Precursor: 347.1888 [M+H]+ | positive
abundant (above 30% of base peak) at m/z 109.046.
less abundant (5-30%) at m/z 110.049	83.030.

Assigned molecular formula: C18H23FN4O2
Substructure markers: 109.046 = fluorobenzyl
How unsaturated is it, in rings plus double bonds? 9
Proposed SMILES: CCC(NC(=O)N(Cc1ccccc1F)C1CCC1)c1noc(C)n1
Which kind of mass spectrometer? Bruker timsTOF Pro 2
Which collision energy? 60 eV
Collision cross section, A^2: 178.6
